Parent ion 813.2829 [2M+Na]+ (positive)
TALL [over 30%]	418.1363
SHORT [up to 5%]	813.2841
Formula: C19H20F3N3O3
Rdbe: 10
Instrument: Bruker timsTOF Pro 2
Collision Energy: 20 eV
Ccs: 268.0
